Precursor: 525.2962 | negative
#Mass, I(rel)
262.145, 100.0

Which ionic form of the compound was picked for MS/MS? [2M-H]-. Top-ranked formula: C15H21NO3. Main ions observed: 262.145 C15H20NO3-. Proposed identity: 4-[3-(4-methoxyphenyl)pyrrolidin-1-yl]butanoic acid. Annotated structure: C1(c2ccc(OC)cc2)CCN(CCCC(=O)O)C1. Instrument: Bruker timsTOF Pro 2. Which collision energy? 40 eV. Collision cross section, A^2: 227.6.
